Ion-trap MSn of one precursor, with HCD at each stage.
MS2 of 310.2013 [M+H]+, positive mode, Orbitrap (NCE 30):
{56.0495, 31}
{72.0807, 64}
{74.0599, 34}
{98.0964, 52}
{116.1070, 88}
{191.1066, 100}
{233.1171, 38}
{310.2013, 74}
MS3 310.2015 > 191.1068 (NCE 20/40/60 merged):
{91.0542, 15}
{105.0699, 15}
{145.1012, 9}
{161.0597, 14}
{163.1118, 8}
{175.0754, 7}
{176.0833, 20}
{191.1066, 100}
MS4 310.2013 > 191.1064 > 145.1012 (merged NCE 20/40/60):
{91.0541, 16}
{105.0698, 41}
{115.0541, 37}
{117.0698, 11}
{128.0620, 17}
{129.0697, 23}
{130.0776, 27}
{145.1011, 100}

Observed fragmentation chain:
C17H28NO4+ -(C5H13NO2)-> C12H15O2+ -(CH2O2)-> C11H13+
Formula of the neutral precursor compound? C17H27NO4
What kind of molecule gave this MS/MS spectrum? Benzenoids > Phenol esters
Name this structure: Metipranolol
Give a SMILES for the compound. CC(=O)Oc1c(C)cc(OCC(O)CNC(C)C)c(C)c1C
